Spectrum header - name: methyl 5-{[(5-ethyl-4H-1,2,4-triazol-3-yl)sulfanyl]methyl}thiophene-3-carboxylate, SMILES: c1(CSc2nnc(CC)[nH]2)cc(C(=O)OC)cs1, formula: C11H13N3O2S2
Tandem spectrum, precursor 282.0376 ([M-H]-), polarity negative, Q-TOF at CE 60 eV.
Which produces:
- 99.0155	100
- 127.0206	83
- 128.0294	18 (C4H6N3S-)
- 88.0189	3
